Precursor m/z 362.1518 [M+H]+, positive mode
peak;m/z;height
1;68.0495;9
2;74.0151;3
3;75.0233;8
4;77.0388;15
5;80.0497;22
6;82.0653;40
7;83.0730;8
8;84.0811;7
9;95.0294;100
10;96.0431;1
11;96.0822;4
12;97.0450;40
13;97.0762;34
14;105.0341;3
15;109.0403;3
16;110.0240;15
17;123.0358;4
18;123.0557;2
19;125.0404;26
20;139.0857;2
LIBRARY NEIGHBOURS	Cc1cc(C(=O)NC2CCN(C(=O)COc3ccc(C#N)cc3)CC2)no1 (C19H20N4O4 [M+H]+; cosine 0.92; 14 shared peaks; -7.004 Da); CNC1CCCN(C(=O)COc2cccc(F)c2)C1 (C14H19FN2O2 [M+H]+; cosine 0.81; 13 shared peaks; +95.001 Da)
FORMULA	C18H20FN3O4
FRAGMENTS	97.0450 C6H6F+, 95.0294 C6H4F+, 82.0653 C5H8N+
SMILES	Cc1cc(C(=O)NC2CCN(C(=O)COc3ccc(F)cc3)CC2)no1
INSTRUMENT	Bruker timsTOF Pro 2
COLLISION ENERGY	60 eV
CCS	188.6
